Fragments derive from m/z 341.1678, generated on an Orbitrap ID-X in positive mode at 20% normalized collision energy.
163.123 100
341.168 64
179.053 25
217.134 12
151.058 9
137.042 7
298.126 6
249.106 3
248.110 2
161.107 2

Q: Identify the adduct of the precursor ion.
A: [M+H]+
Q: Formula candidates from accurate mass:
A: C10H22F2N8OS (0.0 ppm), C12H20N8O4 (-0.7 ppm), C20H24N2OS (-1.2 ppm), C14H27Cl2FN4 (+2.5 ppm), C12H23ClF2N6O (+4.5 ppm); 19 CHNOPSFCl formulas within 5 ppm
Q: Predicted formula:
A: C20H24N2OS
Q: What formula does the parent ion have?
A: C20H25N2OS+
Q: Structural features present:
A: amide, aniline nitrogen, thioether, benzene ring, piperazine
Q: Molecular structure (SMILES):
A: c1cccc(N2CCN(C(=O)CCSc3ccc(C)cc3)CC2)c1
